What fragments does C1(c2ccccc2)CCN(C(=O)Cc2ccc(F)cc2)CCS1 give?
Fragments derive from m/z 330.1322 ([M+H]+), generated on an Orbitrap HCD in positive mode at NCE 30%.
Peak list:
HIGH (over 30%): 90.0367 [C3H8NS+], 117.0694 [C9H9+]. MID (5 to 30%): 109.0443 [C7H6F+], 226.0697 [C11H13FNOS+].
